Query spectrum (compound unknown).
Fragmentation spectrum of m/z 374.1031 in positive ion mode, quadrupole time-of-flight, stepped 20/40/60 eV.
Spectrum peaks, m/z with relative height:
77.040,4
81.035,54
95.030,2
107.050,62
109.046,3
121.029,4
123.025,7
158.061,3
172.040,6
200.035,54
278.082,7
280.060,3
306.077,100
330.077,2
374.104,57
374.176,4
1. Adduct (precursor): [M+H]+
2. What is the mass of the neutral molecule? 373.0950
3. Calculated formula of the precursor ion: C22H16NO5+
4. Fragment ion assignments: 306.077 C18H12NO4+; 278.082 C17H12NO3+; 200.035 C11H6NO3+; 107.050 C7H7O+; 81.035 C5H5O+
5. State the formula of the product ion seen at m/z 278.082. C17H12NO3+
6. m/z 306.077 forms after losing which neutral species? C4H4O
7. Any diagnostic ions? 77.040 = phenyl
8. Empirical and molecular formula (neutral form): C22H15NO5
9. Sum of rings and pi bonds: 16
10. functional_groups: lactam; phenol; benzene ring; furan
11. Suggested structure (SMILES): O=C1c2oc3ccccc3c(=O)c2C(c2cccc(O)c2)N1Cc1ccco1
